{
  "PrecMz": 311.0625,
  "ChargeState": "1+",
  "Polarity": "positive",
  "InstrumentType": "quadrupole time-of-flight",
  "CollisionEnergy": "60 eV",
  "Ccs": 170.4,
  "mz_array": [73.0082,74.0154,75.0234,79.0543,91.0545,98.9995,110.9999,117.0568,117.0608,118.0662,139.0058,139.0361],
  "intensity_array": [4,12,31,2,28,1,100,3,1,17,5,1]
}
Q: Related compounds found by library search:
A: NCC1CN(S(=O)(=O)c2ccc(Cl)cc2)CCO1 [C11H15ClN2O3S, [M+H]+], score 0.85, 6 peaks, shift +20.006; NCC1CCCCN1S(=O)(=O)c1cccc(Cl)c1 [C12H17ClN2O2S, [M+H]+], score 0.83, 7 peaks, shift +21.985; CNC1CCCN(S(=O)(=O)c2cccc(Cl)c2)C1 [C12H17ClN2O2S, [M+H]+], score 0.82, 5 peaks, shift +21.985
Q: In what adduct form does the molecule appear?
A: [M+H]+
Q: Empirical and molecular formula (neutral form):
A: C14H15ClN2O2S
Q: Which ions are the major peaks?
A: 110.9999 C6H4Cl+, 91.0545 C7H7+, 75.0234 C6H3+
Q: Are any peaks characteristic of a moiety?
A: 91.0545 = benzyl/tropylium
Q: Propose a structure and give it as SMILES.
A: NC(CNS(=O)(=O)c1ccccc1Cl)c1ccccc1
